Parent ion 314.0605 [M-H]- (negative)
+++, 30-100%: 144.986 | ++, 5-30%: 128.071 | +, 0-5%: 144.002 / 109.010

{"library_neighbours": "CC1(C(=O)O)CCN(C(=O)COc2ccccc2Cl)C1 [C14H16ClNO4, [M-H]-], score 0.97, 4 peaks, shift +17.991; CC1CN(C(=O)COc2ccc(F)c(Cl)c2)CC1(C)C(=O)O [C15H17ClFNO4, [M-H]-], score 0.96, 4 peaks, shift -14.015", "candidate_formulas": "C14H15ClFNO4 (+1.3 ppm), C16H6FN7 (+2.9 ppm), C10H16F3N3OS2 (-2.9 ppm), C14H18ClNO3S (-5.8 ppm), C15H13F4NS (-8.6 ppm); 64 CHNOPSFCl formulas within 10 ppm", "formula": "C14H15ClFNO4", "fragments": "144.986 C6H3ClFO-, 128.071 C6H10NO2-, 109.010 C6H2FO-", "groups": "carboxylic acid, amide, benzene ring, pyrrolidine, aryl fluoride, aryl chloride", "smiles": "CC1(C(=O)O)CCN(C(=O)COc2ccc(F)cc2Cl)C1", "name": "1-[2-(2-chloro-4-fluorophenoxy)acetyl]-3-methylpyrrolidine-3-carboxylic acid", "instrument": "Bruker timsTOF Pro 2", "collision_energy": "40 eV", "ccs": "169.5"}
